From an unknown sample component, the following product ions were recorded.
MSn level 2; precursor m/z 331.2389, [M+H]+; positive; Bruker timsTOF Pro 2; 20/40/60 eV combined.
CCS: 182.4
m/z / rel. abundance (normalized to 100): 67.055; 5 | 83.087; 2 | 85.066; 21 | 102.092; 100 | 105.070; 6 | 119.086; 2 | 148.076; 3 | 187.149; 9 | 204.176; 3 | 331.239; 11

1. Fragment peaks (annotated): 187.149 C14H19+, 105.070 C8H9+, 102.092 C5H12NO+, 85.066 C5H9O+, 67.055 C5H7+
2. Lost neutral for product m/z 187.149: C6H12N2O2
3. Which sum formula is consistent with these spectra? C20H30N2O2
4. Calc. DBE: 7
5. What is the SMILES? C1CCC(c2ccc(CCNC(=O)NC3CCOCC3)cc2)CC1
